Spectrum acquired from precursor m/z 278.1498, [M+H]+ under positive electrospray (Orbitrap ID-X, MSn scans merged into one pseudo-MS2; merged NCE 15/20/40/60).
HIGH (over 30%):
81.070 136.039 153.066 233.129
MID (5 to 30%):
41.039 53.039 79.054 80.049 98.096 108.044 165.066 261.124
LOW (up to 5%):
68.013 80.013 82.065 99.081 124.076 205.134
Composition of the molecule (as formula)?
C14H19N3O3
Fragmentation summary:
233.129 C13H17N2O2+; 153.066 C7H9N2O2+; 81.070 C6H9+
What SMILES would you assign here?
NC(=O)C1(NC(=O)c2cc(C3CC3)no2)CCCCC1
